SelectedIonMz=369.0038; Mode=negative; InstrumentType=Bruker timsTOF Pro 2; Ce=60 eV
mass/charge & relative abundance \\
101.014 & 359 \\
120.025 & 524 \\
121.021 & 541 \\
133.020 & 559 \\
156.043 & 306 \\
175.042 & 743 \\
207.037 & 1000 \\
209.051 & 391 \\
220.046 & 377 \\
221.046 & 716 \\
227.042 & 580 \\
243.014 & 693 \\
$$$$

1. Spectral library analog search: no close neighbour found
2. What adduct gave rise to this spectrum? [M-H]-
3. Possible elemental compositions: C15H7N4O6P (+2.0 ppm), C14H9ClF2N4O2S (+2.2 ppm), C20H4F2N4S (-3.8 ppm), C9H15ClF3N2O4PS (-5.4 ppm), C10H15F4O4PS2 (+6.8 ppm); 181 CHNOPSFCl formulas within 10 ppm
4. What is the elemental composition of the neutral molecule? C14H9ClF2N4O2S
5. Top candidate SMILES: O=S(=O)(Nc1cc(-c2nc[nH]n2)ccc1F)c1c(F)cccc1Cl
